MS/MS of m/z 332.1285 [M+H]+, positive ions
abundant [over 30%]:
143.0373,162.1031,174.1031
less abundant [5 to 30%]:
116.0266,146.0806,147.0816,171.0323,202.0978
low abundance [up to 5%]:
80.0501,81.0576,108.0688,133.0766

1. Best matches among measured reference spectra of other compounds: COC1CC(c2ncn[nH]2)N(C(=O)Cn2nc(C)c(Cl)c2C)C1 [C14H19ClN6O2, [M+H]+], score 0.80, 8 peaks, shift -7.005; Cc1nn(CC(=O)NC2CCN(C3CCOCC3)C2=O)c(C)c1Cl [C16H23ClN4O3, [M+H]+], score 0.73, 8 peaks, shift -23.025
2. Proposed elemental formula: C16H18ClN5O
3. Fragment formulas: 202.0978 C11H12N3O+, 174.1031 C10H12N3+, 171.0323 C7H8ClN2O+, 162.1031 C9H12N3+, 143.0373 C6H8ClN2+, 133.0766 C8H9N2+
4. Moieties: amide; benzene ring; imidazole; pyrazole; aryl chloride
5. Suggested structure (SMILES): Cc1nn(CC(=O)N(C)c2nc3ccccc3n2C)c(C)c1Cl
6. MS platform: Bruker timsTOF Pro 2
7. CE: 40 eV
8. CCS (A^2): 175.7
